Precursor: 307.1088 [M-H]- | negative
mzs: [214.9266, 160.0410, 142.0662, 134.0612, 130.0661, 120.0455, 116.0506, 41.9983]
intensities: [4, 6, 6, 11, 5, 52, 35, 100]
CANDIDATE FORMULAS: C18H16N2O3 (-0.1 ppm), C6H16F4N8S (+1.9 ppm), C12H22Cl2N4O (-3.2 ppm); 23 CHNOPSFCl formulas within 5 ppm
FORMULA: C18H16N2O3
FRAGMENTS: 160.0410 C9H6NO2-, 142.0662 C10H8N-, 134.0612 C8H8NO-, 130.0661 C9H8N-, 120.0455 C7H6NO-, 116.0506 C8H6N-, 41.9983 CNO-
CLASS: Benzene and substituted derivatives
SMILES: O=C(NC(Cc1c[nH]c2ccccc12)C(=O)O)c1ccccc1
NAME: N-benzoyltryptophan
INSTRUMENT: Orbitrap ID-X
COLLISION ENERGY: NCE 60
